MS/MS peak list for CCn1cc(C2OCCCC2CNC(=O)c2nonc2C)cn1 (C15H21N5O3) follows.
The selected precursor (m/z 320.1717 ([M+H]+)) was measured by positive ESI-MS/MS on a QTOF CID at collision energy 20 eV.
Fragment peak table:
97.065 (999, C6H9O+), 109.076 (35, C6H9N2+), 140.046 (23, C5H6N3O2+), 149.108 (178, C9H13N2+), 175.124 (70, C11H15N2+), 181.134 (205, C10H17N2O+), 193.134 (755, C11H17N2O+), 224.104 (65, C10H14N3O3+), 263.151 (84), 320.172 (217, C15H22N5O3+)
CCS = 178.1
